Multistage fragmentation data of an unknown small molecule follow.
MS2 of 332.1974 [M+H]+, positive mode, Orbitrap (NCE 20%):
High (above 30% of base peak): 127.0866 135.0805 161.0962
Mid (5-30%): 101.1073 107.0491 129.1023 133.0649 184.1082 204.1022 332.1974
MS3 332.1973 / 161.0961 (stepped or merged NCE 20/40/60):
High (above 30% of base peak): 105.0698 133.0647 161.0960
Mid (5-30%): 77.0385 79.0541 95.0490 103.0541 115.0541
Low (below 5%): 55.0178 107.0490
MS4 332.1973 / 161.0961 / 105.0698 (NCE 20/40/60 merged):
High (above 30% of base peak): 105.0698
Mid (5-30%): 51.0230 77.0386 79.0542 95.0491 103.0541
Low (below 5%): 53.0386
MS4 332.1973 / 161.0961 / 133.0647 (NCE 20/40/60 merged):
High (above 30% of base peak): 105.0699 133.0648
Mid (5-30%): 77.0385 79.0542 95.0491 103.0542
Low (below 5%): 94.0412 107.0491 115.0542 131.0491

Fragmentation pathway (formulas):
C18H26N3O3+, minus C7H13N3O2 gives C11H13O+, minus C3H4O gives C8H9+
C18H26N3O3+, minus C7H13N3O2 gives C11H13O+, minus C2H4 gives C9H9O+
1. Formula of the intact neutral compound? C18H25N3O3
2. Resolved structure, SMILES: CCOc1ccc(C2CC2NC(=O)N2CC(=O)N(C)C(C)C2)cc1
